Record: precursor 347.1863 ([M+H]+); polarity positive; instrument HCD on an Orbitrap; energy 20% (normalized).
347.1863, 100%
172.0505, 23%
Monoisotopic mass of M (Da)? 346.1794
Which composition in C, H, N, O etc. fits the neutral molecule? C21H22N4O
Major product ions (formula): 172.0505 C9H6N3O+
Propose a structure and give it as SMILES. CC1(c2ccccc2)CCN(C(=O)c2ccc(-n3cncn3)cc2)CC1
